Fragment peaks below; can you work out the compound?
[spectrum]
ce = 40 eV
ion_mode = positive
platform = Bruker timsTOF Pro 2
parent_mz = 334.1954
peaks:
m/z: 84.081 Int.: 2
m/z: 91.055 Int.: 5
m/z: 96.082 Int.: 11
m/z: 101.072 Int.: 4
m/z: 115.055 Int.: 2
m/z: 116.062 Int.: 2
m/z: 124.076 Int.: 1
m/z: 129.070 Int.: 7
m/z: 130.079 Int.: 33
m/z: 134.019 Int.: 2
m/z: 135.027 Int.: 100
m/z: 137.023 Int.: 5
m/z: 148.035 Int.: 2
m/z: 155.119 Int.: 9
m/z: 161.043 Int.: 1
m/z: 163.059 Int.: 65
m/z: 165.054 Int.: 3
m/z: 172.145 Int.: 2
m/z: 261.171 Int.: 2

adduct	[M+H]+
neutral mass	333.1875
precursor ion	C18H28N3OS+
fragments	163.059 C10H11S+; 155.119 C8H15N2O+; 135.027 C8H7S+; 130.079 C10H10+; 129.070 C10H9+; 101.072 C4H9N2O+; 96.082 C6H10N+; 91.055 C7H7+
formula	C18H27N3OS
rdbe	7
smiles	CNC(=O)CN1CCC(NC2CCCSc3ccccc32)CC1
